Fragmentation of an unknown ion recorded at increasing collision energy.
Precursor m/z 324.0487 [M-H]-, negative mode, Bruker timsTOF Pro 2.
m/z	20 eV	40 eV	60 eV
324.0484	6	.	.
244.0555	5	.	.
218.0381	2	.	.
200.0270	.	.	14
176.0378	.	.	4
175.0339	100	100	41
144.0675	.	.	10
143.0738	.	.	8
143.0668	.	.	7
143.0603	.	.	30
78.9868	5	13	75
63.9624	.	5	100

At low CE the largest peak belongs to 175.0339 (C9H7N2S-); by high CE, 63.9624 (O2S-) is largest.
Fragments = 175.0339 C9H7N2S-, 78.9868 CH3O2S-, 63.9624 O2S-
Formula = C13H15N3O3S2
Name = 3-(2-methanesulfonylethyl)-1-(3-phenyl-1,2-thiazol-5-yl)urea
Smiles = c1ccccc1-c1cc(NC(=O)NCCS(C)(=O)=O)sn1
